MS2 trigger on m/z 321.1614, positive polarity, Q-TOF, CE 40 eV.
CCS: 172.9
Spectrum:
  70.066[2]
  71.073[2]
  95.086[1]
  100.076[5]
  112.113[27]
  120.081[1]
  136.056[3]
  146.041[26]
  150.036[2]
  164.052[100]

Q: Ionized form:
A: [M+H]+
Q: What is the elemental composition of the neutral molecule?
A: C17H21FN2O3
Q: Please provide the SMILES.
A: CC(C)(O)CN(C(=O)CC1C(=O)Nc2c(F)cccc21)C1CC1
